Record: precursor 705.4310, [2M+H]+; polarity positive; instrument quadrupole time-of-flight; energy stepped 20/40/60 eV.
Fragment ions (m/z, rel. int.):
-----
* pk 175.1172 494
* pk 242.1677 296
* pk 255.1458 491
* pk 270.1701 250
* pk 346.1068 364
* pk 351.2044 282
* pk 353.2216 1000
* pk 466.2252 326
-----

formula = C18H24N8
smiles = c12ccccc1N(Cc1cnnn1C)CC(C)CN2Cc1cnnn1C
